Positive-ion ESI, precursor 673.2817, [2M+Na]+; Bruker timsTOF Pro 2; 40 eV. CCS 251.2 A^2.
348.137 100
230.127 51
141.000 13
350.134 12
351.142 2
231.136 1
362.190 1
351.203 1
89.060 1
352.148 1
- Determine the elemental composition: C15H23N3O3S
- Can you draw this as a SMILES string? CC(C)CC(=O)Nc1cc(C2CC2)nn1C1CCS(=O)(=O)C1
